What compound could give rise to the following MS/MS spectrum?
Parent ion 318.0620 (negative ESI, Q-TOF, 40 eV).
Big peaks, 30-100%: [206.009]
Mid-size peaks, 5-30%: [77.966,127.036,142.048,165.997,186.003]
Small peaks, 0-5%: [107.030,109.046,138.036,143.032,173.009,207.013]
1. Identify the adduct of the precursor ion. [M-H]-
2. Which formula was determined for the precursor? C13H14F2NO4S-
3. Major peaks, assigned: 206.009 C7H6F2NO2S-; 186.003 C7H5FNO2S-; 165.997 C7H4NO2S-; 127.036 C7H5F2-; 77.966 NO2S-
4. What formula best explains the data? C13H15F2NO4S
5. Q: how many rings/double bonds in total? 6
6. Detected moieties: carboxylic acid; sulfonamide; benzene ring; aryl fluoride
7. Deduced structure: Cc1ccc(S(=O)(=O)NC2CCC(C(=O)O)C2)c(F)c1F
8. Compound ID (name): rac-(1R,3S)-3-(2,3-difluoro-4-methylbenzenesulfonamido)cyclopentane-1-carboxylic acid
